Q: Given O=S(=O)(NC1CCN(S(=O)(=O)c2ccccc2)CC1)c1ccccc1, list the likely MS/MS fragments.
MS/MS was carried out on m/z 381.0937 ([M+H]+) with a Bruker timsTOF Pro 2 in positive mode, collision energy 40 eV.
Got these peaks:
141.001 100 C6H5O2S+
77.039 76 C6H5+
170.028 26 C7H8NO2S+
82.065 6 C5H8N+
142.996 6
224.074 6 C11H14NO2S+
83.073 3 C5H9N+
